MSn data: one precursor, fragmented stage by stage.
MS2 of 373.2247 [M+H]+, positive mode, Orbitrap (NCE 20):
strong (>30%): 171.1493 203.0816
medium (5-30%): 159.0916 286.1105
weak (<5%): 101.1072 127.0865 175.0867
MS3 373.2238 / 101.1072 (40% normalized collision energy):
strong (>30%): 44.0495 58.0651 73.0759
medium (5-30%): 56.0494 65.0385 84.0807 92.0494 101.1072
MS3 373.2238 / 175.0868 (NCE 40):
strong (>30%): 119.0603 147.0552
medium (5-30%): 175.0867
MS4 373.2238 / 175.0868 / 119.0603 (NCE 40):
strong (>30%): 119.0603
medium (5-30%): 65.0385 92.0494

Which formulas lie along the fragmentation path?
C20H29N4O3+, minus C15H16N2O3 gives C5H13N2+
C20H29N4O3+, minus C10H18N2O2 gives C10H11N2O+, minus C3H4O gives C7H7N2+
Question: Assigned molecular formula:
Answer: C20H28N4O3
Question: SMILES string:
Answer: CC(C)C(=O)N1CCCN(C(=O)Nc2ccccc2N2CCCC2=O)CC1
